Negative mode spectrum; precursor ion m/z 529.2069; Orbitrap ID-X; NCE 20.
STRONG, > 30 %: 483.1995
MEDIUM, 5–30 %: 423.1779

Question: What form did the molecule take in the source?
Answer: [M+HCOO]-
Question: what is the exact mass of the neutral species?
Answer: 484.2097
Question: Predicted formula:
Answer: C27H32O8
Question: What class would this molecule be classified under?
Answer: Prenol lipids / Terpene lactones
Question: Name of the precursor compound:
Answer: Chrodrimanin B
Question: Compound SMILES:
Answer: CC(=O)OC1c2c3c(cc(O)c2C(=O)OC1C)OC1(C)C(O)CC2C(C)(C)C(=O)C=CC2(C)C1C3
Question: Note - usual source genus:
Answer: Talaromyces
